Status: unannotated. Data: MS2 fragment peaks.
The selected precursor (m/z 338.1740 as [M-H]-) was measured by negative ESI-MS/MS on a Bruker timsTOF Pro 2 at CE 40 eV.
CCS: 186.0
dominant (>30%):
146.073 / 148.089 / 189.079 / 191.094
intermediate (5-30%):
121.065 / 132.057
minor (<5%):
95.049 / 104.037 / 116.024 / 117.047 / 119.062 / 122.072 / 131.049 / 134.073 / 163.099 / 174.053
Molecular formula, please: C17H21N7O
Which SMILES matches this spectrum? Cc1cc(C(=O)N2CCCCC2c2n[nH]c(C)n2)c2cnn(C)c2n1
